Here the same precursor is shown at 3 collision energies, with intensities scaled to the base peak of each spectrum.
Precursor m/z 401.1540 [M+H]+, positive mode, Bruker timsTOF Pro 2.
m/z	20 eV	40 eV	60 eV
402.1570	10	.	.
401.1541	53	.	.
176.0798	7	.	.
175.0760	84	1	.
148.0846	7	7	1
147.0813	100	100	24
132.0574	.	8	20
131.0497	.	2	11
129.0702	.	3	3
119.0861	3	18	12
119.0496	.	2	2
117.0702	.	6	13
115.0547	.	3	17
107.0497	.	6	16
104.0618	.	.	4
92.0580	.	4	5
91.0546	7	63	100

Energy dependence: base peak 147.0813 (C10H11O+) at low CE -> 91.0546 (C7H7+) at high CE.
fragments	175.0760 C11H11O2+, 147.0813 C10H11O+, 132.0574 C9H8O+, 131.0497 C9H7O+, 119.0861 C9H11+, 117.0702 C9H9+, 115.0547 C9H7+, 107.0497 C7H7O+
formula	C21H24N2O4S
smiles	O=S(C)(=O)N1CCN(C(=O)C2(c3ccccc3OC)CC2)Cc2ccccc21
name	1-methanesulfonyl-4-[1-(2-methoxyphenyl)cyclopropanecarbonyl]-2,3,4,5-tetrahydro-1H-1,4-benzodiazepine
